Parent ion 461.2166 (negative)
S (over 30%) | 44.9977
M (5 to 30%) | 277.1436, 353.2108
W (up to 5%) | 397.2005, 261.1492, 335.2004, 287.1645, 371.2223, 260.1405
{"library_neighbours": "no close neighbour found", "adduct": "[M+HCOO]-", "candidate_formulas": "C18H33N4O5P (-1.1 ppm), C12H30ClFN10O3 (+2.2 ppm), C24H32O6 (-3.6 ppm), C12H32N8O6S (+4.4 ppm), C19H38ClFO4S (+5.0 ppm); 49 CHNOPSFCl formulas within 5 ppm", "formula": "C24H32O6", "precursor_ion": "C25H33O8-", "class": "Steroids and steroid derivatives", "groups": "ketone; alcohol; steroid-type tetracycle", "smiles": "O=c1ccc(C2CCC3(O)C4CCC5CC(O)CCC5(C)C4C(=O)C(O)C23C)co1", "instrument": "Orbitrap ID-X", "collision_energy": "60% (normalized)"}
